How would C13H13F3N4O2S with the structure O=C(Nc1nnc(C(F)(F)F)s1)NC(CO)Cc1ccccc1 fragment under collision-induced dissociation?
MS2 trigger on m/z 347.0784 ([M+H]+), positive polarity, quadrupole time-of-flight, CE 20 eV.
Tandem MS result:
MINOR:
171.9957, 170.9984
MODERATE:
152.1075, 117.0697
MAJOR:
169.9997
CCS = 173.1
